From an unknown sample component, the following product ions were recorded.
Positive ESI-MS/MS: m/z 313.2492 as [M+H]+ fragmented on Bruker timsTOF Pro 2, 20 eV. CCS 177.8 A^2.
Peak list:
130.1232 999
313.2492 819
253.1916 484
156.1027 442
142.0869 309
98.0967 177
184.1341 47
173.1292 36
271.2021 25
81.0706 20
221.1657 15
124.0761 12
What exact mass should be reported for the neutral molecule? 312.2413
Give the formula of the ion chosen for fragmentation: C17H33N2O3+
Major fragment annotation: 253.1916 C14H25N2O2+; 184.1341 C10H18NO2+; 173.1292 C8H17N2O2+; 156.1027 C8H14NO2+; 142.0869 C7H12NO2+; 130.1232 C7H16NO+; 98.0967 C6H12N+
What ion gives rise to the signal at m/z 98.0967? C6H12N+
Precursor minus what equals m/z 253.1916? C3H8O
Composition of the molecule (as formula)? C17H32N2O3
Sum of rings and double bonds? 3
Functional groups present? methoxy, urea, piperidine
Elucidated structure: COC1CN(C(=O)NC2CCC(OC(C)C)CC2)CCC1C
